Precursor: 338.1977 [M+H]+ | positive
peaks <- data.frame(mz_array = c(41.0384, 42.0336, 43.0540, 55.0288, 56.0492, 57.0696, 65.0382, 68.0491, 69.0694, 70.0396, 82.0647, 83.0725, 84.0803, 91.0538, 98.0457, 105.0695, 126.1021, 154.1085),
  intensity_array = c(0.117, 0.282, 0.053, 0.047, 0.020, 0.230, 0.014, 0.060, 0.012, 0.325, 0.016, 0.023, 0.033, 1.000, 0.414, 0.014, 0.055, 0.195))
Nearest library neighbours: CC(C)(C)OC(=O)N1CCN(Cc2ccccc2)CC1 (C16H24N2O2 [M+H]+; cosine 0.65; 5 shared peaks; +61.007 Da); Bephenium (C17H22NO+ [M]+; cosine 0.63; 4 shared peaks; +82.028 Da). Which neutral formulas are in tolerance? C19H23N5O (+0.5 ppm), C19H31NS2 (+1.9 ppm), C11H27N7O3S (+2.4 ppm), C18H28ClN3O (-4.9 ppm); 12 CHNOPSFCl formulas within 5 ppm. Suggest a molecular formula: C19H23N5O. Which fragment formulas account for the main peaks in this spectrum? 154.1085 C6H12N5+, 98.0457 C2H4N5+, 91.0538 C7H7+, 57.0696 C4H9+, 41.0384 C3H5+. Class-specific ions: 91.0538 = benzyl/tropylium, 57.0696 = butyl cation. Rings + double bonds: 11. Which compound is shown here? N-[4-(benzyloxy)benzyl]-2-butyl-2H-tetrazol-5-amine. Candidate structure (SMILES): CCCCn1nnc(NCc2ccc(OCc3ccccc3)cc2)n1. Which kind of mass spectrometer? Orbitrap ID-X. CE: 60% (normalized).
